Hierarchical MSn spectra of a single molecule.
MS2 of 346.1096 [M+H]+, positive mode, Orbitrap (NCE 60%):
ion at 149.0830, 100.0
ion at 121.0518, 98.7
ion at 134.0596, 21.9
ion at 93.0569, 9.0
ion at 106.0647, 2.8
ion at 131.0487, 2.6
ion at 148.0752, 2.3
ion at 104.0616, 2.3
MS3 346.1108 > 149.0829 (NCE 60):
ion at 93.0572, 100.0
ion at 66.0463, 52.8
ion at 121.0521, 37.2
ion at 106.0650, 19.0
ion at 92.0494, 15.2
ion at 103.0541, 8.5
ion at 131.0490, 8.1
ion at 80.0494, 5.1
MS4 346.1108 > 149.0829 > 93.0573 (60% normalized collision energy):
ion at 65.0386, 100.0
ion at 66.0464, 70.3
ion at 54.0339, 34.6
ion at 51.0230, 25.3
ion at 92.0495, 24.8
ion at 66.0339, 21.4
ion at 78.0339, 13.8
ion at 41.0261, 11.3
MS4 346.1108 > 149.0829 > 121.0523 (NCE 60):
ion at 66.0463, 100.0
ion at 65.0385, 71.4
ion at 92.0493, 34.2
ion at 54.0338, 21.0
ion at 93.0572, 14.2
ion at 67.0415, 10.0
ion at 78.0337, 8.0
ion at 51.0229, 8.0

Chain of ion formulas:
C18H20NO4S+ -(C9H9O3S)-> C9H11NO+ -(C3H4O)-> C6H7N+
C18H20NO4S+ -(C9H9O3S)-> C9H11NO+ -(C2H4)-> C7H7NO+
formula: C18H19NO4S
smiles: O=S(=O)(Nc1cccc2c1OCCC2)c1ccc2c(c1)CCCO2
